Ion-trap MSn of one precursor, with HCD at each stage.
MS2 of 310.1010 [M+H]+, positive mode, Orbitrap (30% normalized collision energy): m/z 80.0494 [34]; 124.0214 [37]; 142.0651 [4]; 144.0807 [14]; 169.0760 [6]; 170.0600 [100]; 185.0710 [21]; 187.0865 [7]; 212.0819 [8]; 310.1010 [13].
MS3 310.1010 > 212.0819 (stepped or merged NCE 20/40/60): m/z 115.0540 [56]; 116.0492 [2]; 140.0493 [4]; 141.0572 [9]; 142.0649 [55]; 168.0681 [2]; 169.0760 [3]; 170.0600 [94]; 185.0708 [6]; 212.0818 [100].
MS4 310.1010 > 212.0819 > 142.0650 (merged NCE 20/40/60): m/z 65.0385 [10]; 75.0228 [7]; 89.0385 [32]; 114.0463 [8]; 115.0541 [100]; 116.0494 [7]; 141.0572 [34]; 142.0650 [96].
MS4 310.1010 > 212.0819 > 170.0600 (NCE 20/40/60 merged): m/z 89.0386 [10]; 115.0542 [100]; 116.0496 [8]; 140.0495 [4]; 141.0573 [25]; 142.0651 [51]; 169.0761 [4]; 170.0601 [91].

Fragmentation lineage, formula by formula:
C17H16N3OS+ -(C5H6S)-> C12H10N3O+ -(C2H2N2O)-> C10H8N+
C17H16N3OS+ -(C5H6S)-> C12H10N3O+ -(CH2N2)-> C11H8NO+
- Formula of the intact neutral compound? C17H15N3OS
- Structure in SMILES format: Cc1ccsc1C=NNC(=O)c1ccc(-n2cccc2)cc1
